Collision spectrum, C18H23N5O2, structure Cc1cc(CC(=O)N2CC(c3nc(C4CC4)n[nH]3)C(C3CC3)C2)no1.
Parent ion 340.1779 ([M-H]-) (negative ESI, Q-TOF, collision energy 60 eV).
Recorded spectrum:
121.066 (40), 122.073 (45), 134.073 (186), 158.073 (78), 172.089 (121), 174.104 (999), 215.130 (57), 217.146 (296)
CCS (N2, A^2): 196.2
